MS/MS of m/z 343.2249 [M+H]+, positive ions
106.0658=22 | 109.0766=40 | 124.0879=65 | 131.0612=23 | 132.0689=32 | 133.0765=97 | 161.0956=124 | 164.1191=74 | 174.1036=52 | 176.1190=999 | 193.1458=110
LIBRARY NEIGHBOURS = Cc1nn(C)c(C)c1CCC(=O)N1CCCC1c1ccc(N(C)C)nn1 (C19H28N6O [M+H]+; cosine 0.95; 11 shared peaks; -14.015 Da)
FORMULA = C18H26N6O
FRAGMENTS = 193.1458 C10H17N4+; 176.1190 C10H14N3+; 133.0765 C8H9N2+
SMILES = Cc1c(CCC(=O)N2CCCC2c2ccc(N(C)C)nn2)cnn1C
INSTRUMENT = Bruker timsTOF Pro 2
COLLISION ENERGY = 40 eV
CCS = 175.9
